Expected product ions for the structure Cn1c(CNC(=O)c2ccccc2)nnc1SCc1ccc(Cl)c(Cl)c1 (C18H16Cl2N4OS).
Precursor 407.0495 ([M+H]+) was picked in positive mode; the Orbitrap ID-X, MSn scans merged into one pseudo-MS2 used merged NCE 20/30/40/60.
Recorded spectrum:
{"peak_list": {"105.0333": 100, "158.9762": 80, "407.0491": 77, "51.0229": 31, "77.0385": 24, "95.0490": 21, "89.0385": 17, "122.9995": 16, "285.9969": 15, "72.9839": 7, "124.0073": 6, "98.9995": 5}}
